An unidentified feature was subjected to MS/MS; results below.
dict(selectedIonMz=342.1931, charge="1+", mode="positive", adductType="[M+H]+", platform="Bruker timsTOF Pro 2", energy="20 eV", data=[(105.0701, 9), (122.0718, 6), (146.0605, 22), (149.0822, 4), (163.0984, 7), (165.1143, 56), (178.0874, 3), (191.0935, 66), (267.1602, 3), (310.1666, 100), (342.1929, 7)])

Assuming [M+H]+, what neutral mass results? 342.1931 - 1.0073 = 341.1858 Da.
Against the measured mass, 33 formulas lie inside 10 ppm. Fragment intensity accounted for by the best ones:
C15H24FN5O3 -1.4 ppm, 100%
C18H23N5O2 +1.9 ppm, 100%
C16H28N3O3P -2.9 ppm, 100%
Candidate C18H23N5O2 preferred (+1.9 ppm, RDBE 10); candidates such as C15H24FN5O3 achieve the same coverage only with more heteroatom kinds.
Top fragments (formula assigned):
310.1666 C17H20N5O+, loss of methanol (CH4O)
191.0935 C9H11N4O+, loss of C9H13NO
165.1143 C8H13N4+, loss of C10H11NO2
163.0984 C8H11N4+, loss of C10H13NO2
146.0605 C9H8NO+, loss of C9H16N4O
122.0718 C6H8N3+, loss of C12H16N2O2
105.0701 C8H9+, loss of C10H15N5O2
Q: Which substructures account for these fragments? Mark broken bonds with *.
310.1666 *Cc1ccccc1CNC(=O)N1CCN(c2ncccn2)CC1
191.0935 *C(=O)N1CCN(c2ncccn2)CC1
165.1143 *N1CCN(c2ncccn2)CC1
163.0984 *N1CCN(c2ncccn2)CC1
The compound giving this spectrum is N-{[2-(methoxymethyl)phenyl]methyl}-4-(pyrimidin-2-yl)piperazine-1-carboxamide, C18H23N5O2, SMILES COCc1ccccc1CNC(=O)N1CCN(c2ncccn2)CC1.
